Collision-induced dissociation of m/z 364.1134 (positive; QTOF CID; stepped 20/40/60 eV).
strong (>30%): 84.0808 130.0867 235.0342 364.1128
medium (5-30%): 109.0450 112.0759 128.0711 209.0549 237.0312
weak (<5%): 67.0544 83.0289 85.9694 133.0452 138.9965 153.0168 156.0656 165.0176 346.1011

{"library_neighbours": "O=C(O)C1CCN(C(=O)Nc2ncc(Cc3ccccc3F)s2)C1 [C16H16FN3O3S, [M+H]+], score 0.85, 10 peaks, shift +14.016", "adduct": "[M+H]+", "formula": "C17H18FN3O3S", "fragments": "235.0342 C11H8FN2OS+; 130.0867 C6H12NO2+; 128.0711 C6H10NO2+; 109.0450 C7H6F+; 84.0808 C5H10N+", "diagnostic_ions": "109.0450 = fluorobenzyl, 84.0808 = tetrahydropyridinium (piperidine type)", "smiles": "c1nc(NC(=O)N2CCCC(C(=O)O)C2)sc1Cc1ccc(F)cc1"}
